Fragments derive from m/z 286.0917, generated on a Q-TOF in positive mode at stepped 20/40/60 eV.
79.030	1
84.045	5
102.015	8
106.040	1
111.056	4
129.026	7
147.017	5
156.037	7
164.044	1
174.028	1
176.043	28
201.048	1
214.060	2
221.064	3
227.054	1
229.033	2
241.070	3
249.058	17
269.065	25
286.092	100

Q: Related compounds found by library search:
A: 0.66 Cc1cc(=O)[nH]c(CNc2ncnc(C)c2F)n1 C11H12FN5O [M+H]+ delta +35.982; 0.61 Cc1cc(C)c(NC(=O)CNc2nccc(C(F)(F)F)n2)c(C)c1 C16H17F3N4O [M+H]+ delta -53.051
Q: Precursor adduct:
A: [M+H]+
Q: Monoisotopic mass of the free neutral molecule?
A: 285.0837
Q: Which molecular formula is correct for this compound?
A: C11H10F3N5O
Q: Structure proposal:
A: Cc1cc(=O)[nH]c(CNc2nccc(C(F)(F)F)n2)n1
